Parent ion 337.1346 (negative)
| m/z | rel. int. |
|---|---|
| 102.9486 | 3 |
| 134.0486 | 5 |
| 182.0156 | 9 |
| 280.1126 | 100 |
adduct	[M-H]-
neutral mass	338.1413
formula	C15H22N4O3S
groups	sulfonamide, piperidine
smiles	Cc1nnc(-c2c(C)[nH]c(C)c2S(=O)(=O)N2CCCC(C)C2)o1
instrument	Orbitrap ID-X
collision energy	45% (normalized)
